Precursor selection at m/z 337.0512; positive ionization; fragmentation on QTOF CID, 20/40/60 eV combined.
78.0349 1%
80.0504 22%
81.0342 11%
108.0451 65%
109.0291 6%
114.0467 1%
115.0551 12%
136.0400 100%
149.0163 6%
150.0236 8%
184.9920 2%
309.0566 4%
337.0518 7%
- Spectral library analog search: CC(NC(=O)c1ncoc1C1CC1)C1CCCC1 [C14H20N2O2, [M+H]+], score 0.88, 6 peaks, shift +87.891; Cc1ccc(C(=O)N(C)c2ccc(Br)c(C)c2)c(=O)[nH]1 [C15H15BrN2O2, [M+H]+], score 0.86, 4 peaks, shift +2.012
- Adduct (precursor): [M+H]+
- Formulas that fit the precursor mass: C9H14Cl2N8S (0.0 ppm), C16H14Cl2N2O2 (+2.1 ppm), C8H17FN2O7S2 (-6.5 ppm), C21H14Cl2 (-9.9 ppm); 125 CHNOPSFCl formulas within 10 ppm
- Chemical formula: C16H14Cl2N2O2
- Fragment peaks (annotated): 309.0566 C15H15Cl2N2O+, 150.0236 C9H7Cl+, 149.0163 C9H6Cl+, 136.0400 C7H6NO2+, 115.0551 C9H7+, 108.0451 C6H6NO+, 80.0504 C5H6N+
- Identify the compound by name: 4-cyclopropyl-N-[1-(3,4-dichlorophenyl)cyclopropyl]-1,3-oxazole-5-carboxamide
- 2D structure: O=C(NC1(c2ccc(Cl)c(Cl)c2)CC1)c1ocnc1C1CC1
